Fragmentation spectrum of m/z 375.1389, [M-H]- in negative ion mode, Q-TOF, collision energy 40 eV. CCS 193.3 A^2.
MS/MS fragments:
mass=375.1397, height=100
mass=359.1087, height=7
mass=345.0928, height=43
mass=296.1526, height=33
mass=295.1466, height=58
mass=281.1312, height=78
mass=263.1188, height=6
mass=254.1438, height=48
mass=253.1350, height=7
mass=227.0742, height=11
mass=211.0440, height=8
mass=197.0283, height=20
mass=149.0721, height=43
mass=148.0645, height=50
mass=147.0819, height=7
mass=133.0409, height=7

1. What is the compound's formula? C19H24N2O4S
2. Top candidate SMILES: COc1cc(C)c(C(C)C)cc1S(=O)(=O)Nc1ccc(NC(C)=O)cc1
